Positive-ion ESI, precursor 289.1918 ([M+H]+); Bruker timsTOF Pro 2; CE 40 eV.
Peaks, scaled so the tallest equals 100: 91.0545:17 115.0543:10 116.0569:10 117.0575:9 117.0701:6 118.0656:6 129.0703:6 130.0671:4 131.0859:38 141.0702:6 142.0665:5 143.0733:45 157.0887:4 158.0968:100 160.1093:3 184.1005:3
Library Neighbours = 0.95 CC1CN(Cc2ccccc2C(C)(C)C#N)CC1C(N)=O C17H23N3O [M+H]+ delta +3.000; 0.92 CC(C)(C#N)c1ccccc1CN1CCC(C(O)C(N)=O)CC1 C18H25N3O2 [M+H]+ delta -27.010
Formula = C17H24N2O2
Fragments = 158.0968 C11H12N+, 143.0733 C10H9N+, 141.0702 C11H9+, 131.0859 C10H11+, 129.0703 C10H9+, 117.0575 C8H7N+, 115.0543 C9H7+, 91.0545 C7H7+
Name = 2-(2-{[(2S,4S)-2-(hydroxymethyl)-4-methoxypyrrolidin-1-yl]methyl}phenyl)-2-methylpropanenitrile
Smiles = C(O)C1CC(OC)CN1Cc1ccccc1C(C)(C)C#N
